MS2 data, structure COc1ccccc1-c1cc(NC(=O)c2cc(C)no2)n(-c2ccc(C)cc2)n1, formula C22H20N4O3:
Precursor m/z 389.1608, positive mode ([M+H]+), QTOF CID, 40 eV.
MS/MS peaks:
MZ:
82.029 110.024 248.098 249.102 263.116 265.123 277.114 280.144 281.134 290.115 291.101 292.144 304.142 306.124 374.137 389.160
RelativeIntensity:
326 203 114 97 117 121 126 187 115 233 472 158 121 1000 199 199
Ion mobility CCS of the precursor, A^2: 198.2
